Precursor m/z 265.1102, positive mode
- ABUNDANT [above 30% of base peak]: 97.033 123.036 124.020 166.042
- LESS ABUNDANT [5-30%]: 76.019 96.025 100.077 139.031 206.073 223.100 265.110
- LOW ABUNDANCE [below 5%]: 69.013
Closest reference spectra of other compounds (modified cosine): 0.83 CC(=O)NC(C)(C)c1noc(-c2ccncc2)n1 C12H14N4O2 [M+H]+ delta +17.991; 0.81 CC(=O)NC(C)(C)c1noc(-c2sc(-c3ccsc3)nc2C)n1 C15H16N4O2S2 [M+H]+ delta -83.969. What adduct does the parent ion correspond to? [M+H]+. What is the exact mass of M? 264.1023. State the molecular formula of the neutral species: C12H13FN4O2. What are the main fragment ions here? 223.100 C10H12FN4O+, 206.073 C10H9FN3O+, 166.042 C7H5FN3O+, 100.077 C5H10NO+, 97.033 C5H4FN+, 96.025 C5H3FN+. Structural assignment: CC(=O)NC(C)(C)c1noc(-c2ccncc2F)n1. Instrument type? Bruker timsTOF Pro 2. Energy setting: 20/40/60 eV combined. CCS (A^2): 168.1.
